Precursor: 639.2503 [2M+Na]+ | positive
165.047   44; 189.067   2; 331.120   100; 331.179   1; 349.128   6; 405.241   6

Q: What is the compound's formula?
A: C14H20N4O2S
Q: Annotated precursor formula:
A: C28H40N8NaO4S2+
Q: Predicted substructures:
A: urea; thiazole
Q: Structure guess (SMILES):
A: CC(CNC(=O)Nc1cc(C(C)(C)C)on1)c1nccs1
Q: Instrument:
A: Bruker timsTOF Pro 2
Q: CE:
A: 20/40/60 eV combined
Q: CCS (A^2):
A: 258.7
